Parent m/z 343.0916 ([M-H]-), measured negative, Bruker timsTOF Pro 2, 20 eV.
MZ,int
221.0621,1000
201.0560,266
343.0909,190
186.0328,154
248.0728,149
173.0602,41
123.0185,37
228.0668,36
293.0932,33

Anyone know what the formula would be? C15H15F3N2O4
Fragment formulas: 293.0932 C14H14FN2O4-; 248.0728 C13H11FNO3-
Groups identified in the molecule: amide; methoxy; benzene ring; aryl fluoride
Structure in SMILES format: O=C(CCc1cccc(OC)c1F)Nc1c(OC(F)F)noc1C
